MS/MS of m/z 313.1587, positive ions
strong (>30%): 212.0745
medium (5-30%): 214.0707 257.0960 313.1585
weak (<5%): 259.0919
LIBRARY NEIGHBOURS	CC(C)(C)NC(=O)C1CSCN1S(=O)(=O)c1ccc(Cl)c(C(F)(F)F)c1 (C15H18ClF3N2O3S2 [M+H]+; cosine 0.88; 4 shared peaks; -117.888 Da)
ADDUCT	[M+H]+
CANDIDATE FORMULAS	C12H25FN2O4S (-1.5 ppm), C15H24N2O3S (+2.1 ppm), C13H29O4PS (-3.2 ppm), C12H23ClF2N4O (-4.6 ppm); 35 CHNOPSFCl formulas within 10 ppm
FORMULA	C15H24N2O3S
FRAGMENTS	257.0960 C11H17N2O3S+, 212.0745 C10H14NO2S+
SMILES	CCS(=O)(=O)c1ccc(N(C)CC(=O)NC(C)(C)C)cc1
INSTRUMENT	Bruker timsTOF Pro 2
COLLISION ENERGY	20 eV
CCS	184.4
